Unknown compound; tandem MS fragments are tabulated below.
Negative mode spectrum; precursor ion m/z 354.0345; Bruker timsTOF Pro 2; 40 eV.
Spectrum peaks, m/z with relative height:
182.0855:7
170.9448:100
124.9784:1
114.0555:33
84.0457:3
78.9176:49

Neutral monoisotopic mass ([M-H]-): 354.0345 + 1.0073 = 355.0418 Da
The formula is C15H18BrNO4 (-0.4 ppm, RDBE 7).
Interpretation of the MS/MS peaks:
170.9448 C6H4BrO-, loss of C9H13NO3
114.0555 C5H8NO2-, loss of C10H9BrO2
84.0457 C4H6NO-, loss of C11H11BrO3
78.9176 Br-, loss of C15H17NO4; bromide
Substructure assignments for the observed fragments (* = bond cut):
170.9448 *Oc1ccccc1Br
114.0555 *N1CCC(C(=O)O)C1
Correct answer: O=C(O)C1CCN(C(=O)CCCOc2ccccc2Br)C1 with formula C15H18BrNO4
Closely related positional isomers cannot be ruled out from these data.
